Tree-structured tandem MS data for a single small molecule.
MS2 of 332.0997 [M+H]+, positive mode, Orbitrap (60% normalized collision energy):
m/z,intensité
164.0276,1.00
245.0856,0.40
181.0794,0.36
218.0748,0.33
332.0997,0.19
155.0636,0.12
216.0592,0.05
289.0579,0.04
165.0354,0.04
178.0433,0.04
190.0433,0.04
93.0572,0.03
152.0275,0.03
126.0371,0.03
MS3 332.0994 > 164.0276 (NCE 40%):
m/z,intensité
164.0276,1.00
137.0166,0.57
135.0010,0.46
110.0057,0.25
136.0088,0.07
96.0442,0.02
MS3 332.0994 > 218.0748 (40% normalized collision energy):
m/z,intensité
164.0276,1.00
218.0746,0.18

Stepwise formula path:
C15H18N5S2+ -(C8H12N2S)-> C7H6N3S+
C15H18N5S2+ -(C4H6N2S)-> C11H12N3S+
What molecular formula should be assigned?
C15H17N5S2
Structure, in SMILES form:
C(C)c1nnc(C2CCN(c3ncnc4ccsc34)CC2)s1
